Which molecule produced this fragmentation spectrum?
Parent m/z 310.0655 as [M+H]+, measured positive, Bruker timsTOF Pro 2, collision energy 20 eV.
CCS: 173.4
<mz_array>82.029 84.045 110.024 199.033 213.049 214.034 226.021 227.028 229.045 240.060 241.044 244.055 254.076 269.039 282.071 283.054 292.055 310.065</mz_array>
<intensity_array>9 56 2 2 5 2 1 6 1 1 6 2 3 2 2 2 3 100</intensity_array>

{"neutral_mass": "309.0572", "precursor_ion": "C16H12N3O2S+", "fragments": "241.044 C13H9N2OS+; 227.028 C12H7N2OS+; 84.045 C4H6NO+; 82.029 C4H4NO+", "formula": "C16H11N3O2S", "rdbe": "13", "smiles": "Cc1cc(C(=O)Nc2sc(-c3ccccc3)cc2C#N)on1"}
